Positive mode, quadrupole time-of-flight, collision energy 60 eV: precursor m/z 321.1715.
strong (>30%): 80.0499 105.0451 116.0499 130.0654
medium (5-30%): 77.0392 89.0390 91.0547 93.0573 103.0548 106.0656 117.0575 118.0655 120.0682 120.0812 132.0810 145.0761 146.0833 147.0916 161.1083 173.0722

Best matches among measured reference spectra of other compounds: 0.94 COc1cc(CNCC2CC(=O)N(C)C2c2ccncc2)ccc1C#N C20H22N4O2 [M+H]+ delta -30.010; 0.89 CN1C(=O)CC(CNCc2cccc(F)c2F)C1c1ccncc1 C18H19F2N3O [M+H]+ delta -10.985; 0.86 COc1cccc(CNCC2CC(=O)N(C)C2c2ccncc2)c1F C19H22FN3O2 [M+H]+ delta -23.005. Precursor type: [M+H]+. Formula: C19H20N4O. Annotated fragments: 130.0654 C9H8N+, 117.0575 C8H7N+, 116.0499 C8H6N+, 105.0451 C6H5N2+, 80.0499 C5H6N+. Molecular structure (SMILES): CN1C(=O)CC(CNCc2cccc(C#N)c2)C1c1ccncc1.
